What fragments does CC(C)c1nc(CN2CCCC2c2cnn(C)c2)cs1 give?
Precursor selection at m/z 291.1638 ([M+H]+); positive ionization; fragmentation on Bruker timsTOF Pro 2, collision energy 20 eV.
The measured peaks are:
133.076/0.02, 135.092/0.79, 140.053/0.56, 150.103/0.02, 157.080/0.02, 209.111/0.82, 211.108/0.06, 222.107/0.04, 274.138/0.08, 291.164/1.00
CCS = 168.9
